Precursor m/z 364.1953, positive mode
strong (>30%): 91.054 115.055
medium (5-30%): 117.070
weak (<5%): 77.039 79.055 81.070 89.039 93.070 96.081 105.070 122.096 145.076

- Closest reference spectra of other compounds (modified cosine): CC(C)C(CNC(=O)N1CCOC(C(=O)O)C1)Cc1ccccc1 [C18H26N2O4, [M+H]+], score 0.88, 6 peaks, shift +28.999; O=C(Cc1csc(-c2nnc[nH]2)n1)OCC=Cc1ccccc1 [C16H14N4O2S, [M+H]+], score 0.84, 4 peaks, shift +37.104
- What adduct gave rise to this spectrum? [M+H]+
- What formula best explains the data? C20H29NO3S
- Putative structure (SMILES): CC1CCC(O)C(C2CCCN2S(=O)(=O)c2ccc(C3CC3)cc2)C1
- MS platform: Bruker timsTOF Pro 2
- Which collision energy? 60 eV
- CCS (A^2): 186.2
